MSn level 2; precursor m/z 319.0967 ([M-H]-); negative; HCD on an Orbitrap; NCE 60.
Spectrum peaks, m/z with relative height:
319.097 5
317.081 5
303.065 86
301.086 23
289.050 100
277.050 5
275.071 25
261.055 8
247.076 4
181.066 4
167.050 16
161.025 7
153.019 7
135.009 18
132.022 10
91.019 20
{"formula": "C20H16O4", "groups": "phenol, benzene ring", "name": "Corylin", "smiles": "C1=CC(C)(C)Oc2ccc(-c3coc4cc(O)ccc4c3=O)cc21"}
